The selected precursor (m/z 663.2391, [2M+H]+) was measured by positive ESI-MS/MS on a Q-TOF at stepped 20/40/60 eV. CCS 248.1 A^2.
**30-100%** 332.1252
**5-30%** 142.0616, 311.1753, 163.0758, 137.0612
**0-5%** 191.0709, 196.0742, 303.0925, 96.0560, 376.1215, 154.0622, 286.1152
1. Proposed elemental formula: C16H17N3O5
2. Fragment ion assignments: 332.1252 C16H18N3O5+; 163.0758 C10H11O2+; 142.0616 C5H8N3O2+
3. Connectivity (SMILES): COc1ccc2c(c1)OCC(C(=O)Nc1cnn(CC(=O)O)c1)C2
